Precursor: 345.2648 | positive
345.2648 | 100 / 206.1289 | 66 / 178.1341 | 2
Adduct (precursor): [M+H]+. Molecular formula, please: C20H32N4O. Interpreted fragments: 206.1289 C11H16N3O+. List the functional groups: amide; tertiary amine; piperidine; pyrazole. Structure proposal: CN1CCC(C(=O)NCC2CCC3(CC2)CC3)C(c2ccnn2C)C1. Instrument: Orbitrap ID-X. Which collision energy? NCE 20%.
